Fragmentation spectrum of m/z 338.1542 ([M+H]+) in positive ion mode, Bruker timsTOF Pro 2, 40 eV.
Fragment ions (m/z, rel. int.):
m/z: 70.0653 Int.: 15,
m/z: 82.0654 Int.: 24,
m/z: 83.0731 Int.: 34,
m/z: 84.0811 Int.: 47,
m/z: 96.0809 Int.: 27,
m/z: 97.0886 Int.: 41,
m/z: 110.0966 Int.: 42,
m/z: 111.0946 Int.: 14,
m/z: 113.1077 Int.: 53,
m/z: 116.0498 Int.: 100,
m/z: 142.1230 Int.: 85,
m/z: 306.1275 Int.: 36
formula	C16H23N3O3S
smiles	COCCN1CCCC(NS(=O)(=O)Cc2cccc(C#N)c2)C1
